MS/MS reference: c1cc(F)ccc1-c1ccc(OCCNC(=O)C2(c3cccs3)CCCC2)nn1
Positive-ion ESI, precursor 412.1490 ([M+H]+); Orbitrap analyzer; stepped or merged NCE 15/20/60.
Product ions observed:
222.0948/100 "C12H16NOS+" | 151.0575/36 "C9H11S+" | 72.0443/34 "C3H6NO+" | 97.0107/9 "C5H5S+" | 67.0542/6 "C5H7+" | 44.0495/3 "C2H6N+" | 138.0914/2 "C8H12NO+"
